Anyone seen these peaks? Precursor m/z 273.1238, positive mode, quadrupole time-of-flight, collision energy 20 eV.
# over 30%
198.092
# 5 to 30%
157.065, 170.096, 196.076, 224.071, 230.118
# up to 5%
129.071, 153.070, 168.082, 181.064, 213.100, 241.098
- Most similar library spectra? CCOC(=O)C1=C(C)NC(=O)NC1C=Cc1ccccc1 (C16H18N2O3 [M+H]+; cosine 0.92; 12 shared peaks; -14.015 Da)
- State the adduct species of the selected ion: [M+H]+
- Neutral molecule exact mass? 272.1161
- Which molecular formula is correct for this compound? C15H16N2O3
- What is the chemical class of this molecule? Organoheterocyclic compounds / Diazines
- Anyone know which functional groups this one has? ester; methoxy; urea; benzene ring
- In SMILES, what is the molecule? COC(=O)C1=C(C)NC(=O)NC1C=Cc1ccccc1
